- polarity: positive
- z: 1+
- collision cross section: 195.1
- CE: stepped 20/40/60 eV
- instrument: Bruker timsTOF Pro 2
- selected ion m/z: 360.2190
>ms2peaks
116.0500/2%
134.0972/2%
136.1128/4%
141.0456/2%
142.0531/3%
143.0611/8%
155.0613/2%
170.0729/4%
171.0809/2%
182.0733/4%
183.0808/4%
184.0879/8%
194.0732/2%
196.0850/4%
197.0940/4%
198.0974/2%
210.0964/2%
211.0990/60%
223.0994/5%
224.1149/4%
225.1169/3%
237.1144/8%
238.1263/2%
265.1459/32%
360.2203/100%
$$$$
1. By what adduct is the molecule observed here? [M+H]+
2. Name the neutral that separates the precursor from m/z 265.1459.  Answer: C6H9N
3. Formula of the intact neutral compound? C22H25N5
4. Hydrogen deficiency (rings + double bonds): 13
5. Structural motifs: aniline nitrogen, benzene ring, piperidine, pyrazole, pyrimidine
6. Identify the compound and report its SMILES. c12cc(C)nn1c1ccccc1c(N1CCC(n3c(C)ccc3C)CC1)n2
7. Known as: 4-(2,5-dimethyl-1H-pyrrol-1-yl)-1-{2-methylpyrazolo[1,5-a]quinazolin-5-yl}piperidine
